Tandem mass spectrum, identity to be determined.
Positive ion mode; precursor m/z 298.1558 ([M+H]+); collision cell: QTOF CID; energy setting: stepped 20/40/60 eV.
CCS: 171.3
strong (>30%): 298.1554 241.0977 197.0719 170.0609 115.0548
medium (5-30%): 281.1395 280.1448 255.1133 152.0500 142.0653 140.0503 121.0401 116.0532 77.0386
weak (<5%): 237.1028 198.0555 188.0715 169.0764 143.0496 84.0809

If [M+H]+ is correct, the neutral compound is 298.1558 - 1.0073 = 297.1485 Da.
A 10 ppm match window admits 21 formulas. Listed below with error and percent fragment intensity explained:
C8H21FN7O2P +2.3 ppm, 91%
C17H19N3O2 +2.7 ppm, 95%
C9H23N5O4S +4.9 ppm, 81%
C12H20ClN7 +5.6 ppm, 82%
C10H16FN9O +7.9 ppm, 73%
Fragment-based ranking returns C17H19N3O2; error = +2.7 ppm, RDBE = 10.
The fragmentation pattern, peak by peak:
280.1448 C17H18N3O+, loss of water (H2O)
255.1133 C15H15N2O2+, loss of C2H5N
241.0977 C14H13N2O2+, loss of C3H7N
197.0719 C12H9N2O+, loss of C5H11NO
170.0609 C11H8NO+, loss of C6H12N2O
152.0500 C11H6N+, loss of C6H14N2O2
140.0503 C10H6N+, loss of C7H14N2O2
121.0401 C6H5N2O+, loss of C11H15NO
77.0386 C6H5+, loss of C11H15N3O2; phenyl
Verdict: CC1CN(C(=O)c2cc(Oc3ccccc3)ccn2)CCN1 (formula C17H19N3O2).
